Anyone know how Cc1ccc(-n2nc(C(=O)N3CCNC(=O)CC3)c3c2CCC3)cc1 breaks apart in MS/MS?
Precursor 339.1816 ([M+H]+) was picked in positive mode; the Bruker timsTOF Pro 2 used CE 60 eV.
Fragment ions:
mz,intensity,formula
225.103,100,C14H13N2O+
91.055,90,C7H7+
131.074,77,
169.077,54,C11H9N2+
77.039,28,C6H5+
142.066,25,
182.084,25,C12H10N2+
156.075,24,
197.107,22,C13H13N2+
157.089,22,
170.098,20,
181.081,18,
223.088,15,C14H11N2O+
105.034,14,
130.066,12,
129.070,11,
196.100,11,C13H12N2+
168.068,10,C11H8N2+
115.055,10,
CCS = 182.8
